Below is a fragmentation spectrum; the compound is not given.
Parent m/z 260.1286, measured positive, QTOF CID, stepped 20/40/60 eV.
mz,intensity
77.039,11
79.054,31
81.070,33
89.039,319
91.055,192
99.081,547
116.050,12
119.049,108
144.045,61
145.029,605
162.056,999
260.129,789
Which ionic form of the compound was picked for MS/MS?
[M+H]+
Precursor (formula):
C15H18NO3+
Major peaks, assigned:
162.056 C9H8NO2+, 145.029 C9H5O2+, 99.081 C6H11O+, 91.055 C7H7+, 89.039 C7H5+
What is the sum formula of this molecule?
C15H17NO3
Which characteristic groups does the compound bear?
amide; benzene ring; furan
Which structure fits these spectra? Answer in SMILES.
CC1(NC(=O)c2cc3ccccc3o2)CCCOC1
Which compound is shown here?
N-(3-methyloxan-3-yl)-1-benzofuran-2-carboxamide
